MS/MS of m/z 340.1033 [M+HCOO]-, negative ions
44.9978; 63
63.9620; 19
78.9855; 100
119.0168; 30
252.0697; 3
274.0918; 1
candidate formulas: C12H19F2NO3S (-0.9 ppm), C10H13F4N5O (-1.8 ppm), C13H12F3N5 (+2.1 ppm), C10H14ClN9 (-3.3 ppm), C15H21NOS2 (-4.6 ppm); 12 CHNOPSFCl formulas within 5 ppm
formula: C12H19F2NO3S
precursor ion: C13H20F2NO5S-
smiles: CS(=O)(=O)C1(CNC(=O)C2CCCC(F)(F)C2)CC1
instrument: Orbitrap ID-X
collision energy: NCE 60%
